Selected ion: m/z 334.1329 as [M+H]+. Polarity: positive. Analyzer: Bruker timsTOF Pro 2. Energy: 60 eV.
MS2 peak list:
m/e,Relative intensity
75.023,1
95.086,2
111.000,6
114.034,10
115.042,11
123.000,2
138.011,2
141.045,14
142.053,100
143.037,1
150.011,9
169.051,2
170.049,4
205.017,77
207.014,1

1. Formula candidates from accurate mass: C13H21FN3O4P (+0.8 ppm), C17H20ClN3O2 (+3.7 ppm), C12H26ClFNO4P (-4.7 ppm), C14H24ClN3O2S (-6.5 ppm), C10H25ClFN5S2 (+9.7 ppm); 56 CHNOPSFCl formulas within 10 ppm
2. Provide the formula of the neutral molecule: C17H20ClN3O2
3. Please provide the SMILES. CC(NC(=O)c1ccn(-c2ccc(Cl)cc2)n1)C1CCOCC1
